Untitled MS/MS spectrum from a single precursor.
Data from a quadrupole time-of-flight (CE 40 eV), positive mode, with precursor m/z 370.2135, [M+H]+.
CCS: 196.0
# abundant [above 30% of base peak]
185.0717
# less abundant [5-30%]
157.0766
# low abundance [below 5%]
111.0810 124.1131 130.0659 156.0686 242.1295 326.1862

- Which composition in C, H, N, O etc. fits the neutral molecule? C21H27N3O3
- So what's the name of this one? 2,8-dimethyl-4-[3-methyl-4-(1H-pyrazol-1-yl)benzoyl]-1,9-dioxa-4-azaspiro[5.5]undecane
- Assigned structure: Cc1cc(C(=O)N2CC(C)OC3(CCOC(C)C3)C2)ccc1-n1cccn1
